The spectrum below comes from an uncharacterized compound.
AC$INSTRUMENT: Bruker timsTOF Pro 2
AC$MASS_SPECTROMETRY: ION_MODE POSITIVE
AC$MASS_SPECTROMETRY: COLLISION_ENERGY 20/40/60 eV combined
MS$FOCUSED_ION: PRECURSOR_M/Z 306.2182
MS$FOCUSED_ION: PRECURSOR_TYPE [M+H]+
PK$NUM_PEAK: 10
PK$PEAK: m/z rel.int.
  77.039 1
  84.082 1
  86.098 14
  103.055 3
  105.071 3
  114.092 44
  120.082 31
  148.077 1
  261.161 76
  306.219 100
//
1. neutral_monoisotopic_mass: 305.2103
2. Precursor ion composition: C17H28N3O2+
3. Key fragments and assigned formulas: 261.161 C15H21N2O2+, 120.082 C8H10N+, 114.092 C6H12NO+, 86.098 C5H12N+
4. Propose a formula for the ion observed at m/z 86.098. C5H12N+
5. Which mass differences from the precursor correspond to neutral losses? C2H7N (dimethylamine or ethylamine) to 261.161
6. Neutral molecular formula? C17H27N3O2
7. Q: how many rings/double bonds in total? 6
8. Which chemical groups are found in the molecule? amide, tertiary amine, benzene ring, morpholine
9. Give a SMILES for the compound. CC1CN(C)CC(C(=O)Nc2ccc(CCN(C)C)cc2)O1
